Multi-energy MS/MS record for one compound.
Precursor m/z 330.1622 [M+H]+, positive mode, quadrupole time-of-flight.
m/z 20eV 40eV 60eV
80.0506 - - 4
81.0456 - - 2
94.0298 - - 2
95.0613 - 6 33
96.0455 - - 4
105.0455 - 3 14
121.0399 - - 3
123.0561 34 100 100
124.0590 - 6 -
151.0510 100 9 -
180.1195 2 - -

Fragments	151.0510 C7H7N2O2+
Formula	C18H20FN3O2
Smiles	Cc1ccc(=O)n(CC(=O)N(c2ccc(F)cc2)C2CCCC2)n1
Name	N-cyclopentyl-N-(4-fluorophenyl)-2-(3-methyl-6-oxo-1,6-dihydropyridazin-1-yl)acetamide
